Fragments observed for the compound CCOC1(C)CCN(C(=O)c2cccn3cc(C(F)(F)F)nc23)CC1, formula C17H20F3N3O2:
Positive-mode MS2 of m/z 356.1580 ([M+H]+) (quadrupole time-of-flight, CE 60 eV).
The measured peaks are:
strong (>30%): 185.032 [C8H4F3N2+] 213.028 [C9H4F3N2O+]
medium (5-30%): 96.025 165.026 [C8H3F2N2+] 231.038
weak (<5%): 79.055 81.071 [C6H9+] 138.015
CCS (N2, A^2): 176.0
